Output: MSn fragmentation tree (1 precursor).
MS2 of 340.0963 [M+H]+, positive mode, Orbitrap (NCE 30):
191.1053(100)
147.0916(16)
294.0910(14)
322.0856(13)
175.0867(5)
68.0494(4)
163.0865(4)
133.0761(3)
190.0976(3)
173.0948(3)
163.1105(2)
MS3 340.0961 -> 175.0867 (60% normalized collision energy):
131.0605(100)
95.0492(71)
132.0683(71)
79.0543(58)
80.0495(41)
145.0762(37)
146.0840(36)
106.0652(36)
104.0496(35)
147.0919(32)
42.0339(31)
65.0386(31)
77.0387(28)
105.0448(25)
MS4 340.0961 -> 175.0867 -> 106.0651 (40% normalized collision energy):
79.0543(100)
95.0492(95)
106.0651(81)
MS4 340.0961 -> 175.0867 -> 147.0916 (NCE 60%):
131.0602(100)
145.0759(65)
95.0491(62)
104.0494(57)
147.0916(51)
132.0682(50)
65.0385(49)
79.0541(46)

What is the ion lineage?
C14H18N3O5S+ -(C4H7NO4S)-> C10H11N2O+ -(C3H3NO)-> C7H8N+
C14H18N3O5S+ -(C4H7NO4S)-> C10H11N2O+ -(CO)-> C9H11N2+
1. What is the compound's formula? C14H17N3O5S
2. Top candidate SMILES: Cn1cc(C(=O)O)c(C2CCCN(S(=O)(=O)c3ccoc3)C2)n1
